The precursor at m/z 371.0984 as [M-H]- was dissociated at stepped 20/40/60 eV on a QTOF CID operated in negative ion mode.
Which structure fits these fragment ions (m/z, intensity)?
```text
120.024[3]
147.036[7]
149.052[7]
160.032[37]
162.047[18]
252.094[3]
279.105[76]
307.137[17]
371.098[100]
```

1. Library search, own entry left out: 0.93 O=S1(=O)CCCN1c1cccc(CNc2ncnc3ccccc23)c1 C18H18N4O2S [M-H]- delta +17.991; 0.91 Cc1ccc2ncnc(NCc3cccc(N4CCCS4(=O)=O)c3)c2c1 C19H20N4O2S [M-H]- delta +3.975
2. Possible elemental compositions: C18H17FN4O2S (+0.1 ppm), C8H21ClF3N6O3P (+0.9 ppm), C20H18ClFN2O2 (+4.3 ppm), C15H23F3O3S2 (+4.3 ppm), C13H23F2N2O4PS (-7.4 ppm); 131 CHNOPSFCl formulas within 10 ppm
3. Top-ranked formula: C18H17FN4O2S
4. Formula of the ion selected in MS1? C18H16FN4O2S-
5. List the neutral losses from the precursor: O2S (sulfur dioxide) to 307.137
6. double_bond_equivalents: 12
7. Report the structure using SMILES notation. O=S1(=O)CCCN1c1cccc(CNc2ncnc3ccc(F)cc23)c1
